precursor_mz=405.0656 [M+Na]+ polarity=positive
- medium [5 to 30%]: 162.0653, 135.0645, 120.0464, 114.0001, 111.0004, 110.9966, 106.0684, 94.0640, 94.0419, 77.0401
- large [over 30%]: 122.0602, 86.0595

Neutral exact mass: 382.0754. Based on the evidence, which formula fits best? C17H19ClN2O4S. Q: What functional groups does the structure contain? amide, aniline nitrogen, sulfonamide, benzene ring, aryl chloride. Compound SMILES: CCNC(=O)COc1ccc(N(C)S(=O)(=O)c2ccc(Cl)cc2)cc1. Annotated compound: N-ethyl-2-[4-(N-methyl-4-chlorobenzenesulfonamido)phenoxy]acetamide. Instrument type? Bruker timsTOF Pro 2. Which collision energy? 60 eV. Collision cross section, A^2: 191.4.
